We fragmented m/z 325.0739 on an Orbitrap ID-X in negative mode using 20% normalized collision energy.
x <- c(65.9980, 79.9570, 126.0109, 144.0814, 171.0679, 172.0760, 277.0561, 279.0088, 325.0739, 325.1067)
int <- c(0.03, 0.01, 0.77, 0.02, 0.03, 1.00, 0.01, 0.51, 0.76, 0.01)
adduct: [M-H]-
formula: C18H15ClN2O2
smiles: Cc1ccc(-c2cc(CC(=O)Nc3ccc(Cl)cc3)no2)cc1
